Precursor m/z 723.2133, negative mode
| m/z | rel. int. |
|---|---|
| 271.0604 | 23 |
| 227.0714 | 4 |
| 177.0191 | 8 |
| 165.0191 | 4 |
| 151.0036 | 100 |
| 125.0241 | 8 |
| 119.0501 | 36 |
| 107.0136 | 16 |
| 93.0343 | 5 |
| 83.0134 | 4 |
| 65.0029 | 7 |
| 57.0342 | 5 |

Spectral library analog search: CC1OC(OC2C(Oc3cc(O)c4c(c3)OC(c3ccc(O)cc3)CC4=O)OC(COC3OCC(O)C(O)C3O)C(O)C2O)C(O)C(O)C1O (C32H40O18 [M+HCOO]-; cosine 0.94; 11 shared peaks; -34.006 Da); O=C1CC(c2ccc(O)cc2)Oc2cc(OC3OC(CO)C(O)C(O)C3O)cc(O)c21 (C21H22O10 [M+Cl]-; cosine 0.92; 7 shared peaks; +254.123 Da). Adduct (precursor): [M-H]-. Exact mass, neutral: 724.2215. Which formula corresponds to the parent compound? C33H40O18. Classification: Phenylpropanoids and polyketides > Flavonoids > Flavonoid glycosides. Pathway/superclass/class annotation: Shikimates and Phenylpropanoids / Flavonoids / Flavanones. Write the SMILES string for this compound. C(=O)(O)CC(C)(O)CC(=O)OCC1OC(Oc2cc(O)c3c(c2)OC(c2ccc(O)cc2)CC3=O)C(OC2OC(C)C(O)C(O)C2O)C(O)C1O. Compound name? Melitidin. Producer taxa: Citrus reticulata, Citrus deliciosa. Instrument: Orbitrap ID-X. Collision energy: NCE 20/30/60 merged.
